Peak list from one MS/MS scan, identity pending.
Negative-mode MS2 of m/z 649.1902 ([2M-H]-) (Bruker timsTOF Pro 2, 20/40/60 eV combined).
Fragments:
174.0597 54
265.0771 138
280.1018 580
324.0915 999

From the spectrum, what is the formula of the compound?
C15H19NO5S
Best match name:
rac-4-{[(1R,6S)-bicyclo[4.1.0]heptan-2-yl]sulfamoyl}-3-methoxybenzoic acid
Molecular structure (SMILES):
COc1cc(C(=O)O)ccc1S(=O)(=O)NC1CCCC2CC21
